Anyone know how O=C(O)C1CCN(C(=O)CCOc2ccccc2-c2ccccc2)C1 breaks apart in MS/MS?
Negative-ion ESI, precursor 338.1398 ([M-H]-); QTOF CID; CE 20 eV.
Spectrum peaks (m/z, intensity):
124.076 -- 9 [C7H10NO-]
168.066 -- 94 [C8H10NO3-]
169.066 -- 100 [C12H9O-]
338.141 -- 10 [C20H20NO4-]
Ion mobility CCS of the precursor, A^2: 186.9
